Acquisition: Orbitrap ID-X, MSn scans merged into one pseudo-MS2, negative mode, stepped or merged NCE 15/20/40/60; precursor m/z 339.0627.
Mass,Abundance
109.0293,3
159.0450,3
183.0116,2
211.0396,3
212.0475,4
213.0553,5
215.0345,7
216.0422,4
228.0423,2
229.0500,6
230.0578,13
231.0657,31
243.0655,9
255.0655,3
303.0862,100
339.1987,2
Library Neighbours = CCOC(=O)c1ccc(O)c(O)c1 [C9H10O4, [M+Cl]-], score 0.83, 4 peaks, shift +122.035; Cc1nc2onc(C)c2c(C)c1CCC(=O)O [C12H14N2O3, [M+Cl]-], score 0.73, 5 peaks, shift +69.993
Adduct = [M+Cl]-
Neutral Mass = 304.0947
Candidate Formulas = C9H13FN6O5 (+0.5 ppm), C12H12N6O4 (+4.3 ppm), C16H16O6 (-4.6 ppm); 30 CHNOPSFCl formulas within 5 ppm
Formula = C16H16O6
Class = Organic oxygen compounds > Organooxygen compounds > Ethers
Np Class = Shikimates and Phenylpropanoids > Isoflavonoids
Smiles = OCC1(O)COc2cc(O)ccc2-c2cc(O)c(O)cc2C1
Name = (R)-7-(Hydroxymethyl)-7,8-dihydro-6H-dibenzo[b,d]oxocine-3,7,10,11-tetraol
Main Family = Fabaceae
